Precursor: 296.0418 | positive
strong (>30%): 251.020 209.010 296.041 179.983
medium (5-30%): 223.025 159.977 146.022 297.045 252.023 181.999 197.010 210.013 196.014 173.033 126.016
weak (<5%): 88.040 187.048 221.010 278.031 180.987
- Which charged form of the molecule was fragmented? [M+H]+
- Formula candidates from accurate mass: C12H13Cl2F2NO (+1.0 ppm), C9H14Cl2F3NO2 (-2.9 ppm), C10H9ClF3N3O2 (+3.3 ppm), C14H6FN5S (+5.9 ppm); 50 CHNOPSFCl formulas within 10 ppm
- Proposed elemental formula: C10H9ClF3N3O2
- Product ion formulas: 251.020 C9H7ClF3N2O+; 223.025 C8H7ClF3N2+; 209.010 C7H5ClF3N2+; 179.983 C6H2ClF3N+; 146.022 C6H3F3N+
- Name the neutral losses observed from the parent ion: CH3NO (formamide (or NH3 + CO)) to 251.020
- Structure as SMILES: NC(=O)C1(O)CN(c2ncc(C(F)(F)F)cc2Cl)C1
- Which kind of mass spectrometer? Bruker timsTOF Pro 2
- Which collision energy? stepped 20/40/60 eV
- Collision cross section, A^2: 157.8
